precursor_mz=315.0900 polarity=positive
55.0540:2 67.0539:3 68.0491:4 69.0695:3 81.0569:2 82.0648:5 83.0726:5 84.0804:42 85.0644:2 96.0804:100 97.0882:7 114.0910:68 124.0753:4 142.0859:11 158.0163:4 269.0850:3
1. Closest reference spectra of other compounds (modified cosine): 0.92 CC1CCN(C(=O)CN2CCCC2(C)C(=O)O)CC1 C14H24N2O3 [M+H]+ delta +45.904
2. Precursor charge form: [M+H]+
3. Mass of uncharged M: 314.0833
4. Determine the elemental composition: C14H16ClFN2O3
5. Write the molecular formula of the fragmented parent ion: C14H17ClFN2O3+
6. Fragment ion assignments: 142.0859 C7H12NO2+, 124.0753 C7H10NO+, 114.0910 C6H12NO+, 97.0882 C6H11N+, 96.0804 C6H10N+, 84.0804 C5H10N+, 83.0726 C5H9N+, 82.0648 C5H8N+
7. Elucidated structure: CC1(C(=O)O)CCCN1CC(=O)Nc1ccc(F)cc1Cl
8. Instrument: Orbitrap ID-X
9. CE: 60% (normalized)
